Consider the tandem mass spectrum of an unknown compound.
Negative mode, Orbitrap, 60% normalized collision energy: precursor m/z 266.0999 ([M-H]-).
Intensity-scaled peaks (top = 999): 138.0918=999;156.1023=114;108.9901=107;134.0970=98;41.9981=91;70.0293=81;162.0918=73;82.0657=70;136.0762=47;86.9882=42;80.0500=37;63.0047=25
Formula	C11H16F3NO3
Smiles	O=C(O)CCC1CCCN(C(=O)CC(F)(F)F)C1
